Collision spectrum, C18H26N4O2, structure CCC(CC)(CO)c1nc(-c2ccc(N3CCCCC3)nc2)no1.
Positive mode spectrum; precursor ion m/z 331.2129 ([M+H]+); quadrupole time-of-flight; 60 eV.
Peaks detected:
Major (>30%): 285.1716 [C16H21N4O+],204.1137 [C11H14N3O+],188.1186 [C11H14N3+],229.1091 [C12H13N4O+],148.0511 [C7H6N3O+],132.0561,283.1558 [C16H19N4O+]
Moderate (5-30%): 287.1510 [C15H19N4O2+],202.0993 [C11H12N3O+],255.1248 [C14H15N4O+],186.1030 [C11H12N3+],217.1090 [C11H13N4O+]
CCS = 192.0
